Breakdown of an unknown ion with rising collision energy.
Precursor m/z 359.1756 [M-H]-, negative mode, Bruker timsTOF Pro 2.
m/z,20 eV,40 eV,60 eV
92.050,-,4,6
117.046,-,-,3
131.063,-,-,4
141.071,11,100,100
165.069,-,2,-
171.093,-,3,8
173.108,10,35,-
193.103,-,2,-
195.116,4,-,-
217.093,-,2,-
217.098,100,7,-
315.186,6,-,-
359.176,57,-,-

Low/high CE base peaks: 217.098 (C12H13N2O2-) / 141.071 (C11H9-).
1. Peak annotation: 217.098 C12H13N2O2-; 173.108 C11H13N2-; 141.071 C11H9-
2. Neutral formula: C23H24N2O2
3. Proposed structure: N1(Cc2ncccc2C(=O)O)CCCC1(C)Cc1cccc2ccccc12
